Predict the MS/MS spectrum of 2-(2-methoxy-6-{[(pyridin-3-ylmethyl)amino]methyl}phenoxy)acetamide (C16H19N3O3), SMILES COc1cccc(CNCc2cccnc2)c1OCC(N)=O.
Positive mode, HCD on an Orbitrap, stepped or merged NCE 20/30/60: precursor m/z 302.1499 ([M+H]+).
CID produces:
mass/charge: 81.069 91.054 109.064 109.076 122.036 137.059 166.086 194.081 209.092 302.149
norm. int.: 0.07 0.05 0.10 0.06 0.05 1.00 0.13 0.27 0.15 0.40
